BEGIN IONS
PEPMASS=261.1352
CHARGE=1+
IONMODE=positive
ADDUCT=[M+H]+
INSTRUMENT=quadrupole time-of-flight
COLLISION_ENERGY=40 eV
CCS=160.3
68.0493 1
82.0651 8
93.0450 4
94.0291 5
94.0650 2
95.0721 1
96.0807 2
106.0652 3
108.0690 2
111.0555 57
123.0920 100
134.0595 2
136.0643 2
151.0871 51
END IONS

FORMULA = C13H16N4O2
SMILES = n1c(C)c(CC(=O)Nc2ncccc2O)c(C)n1C
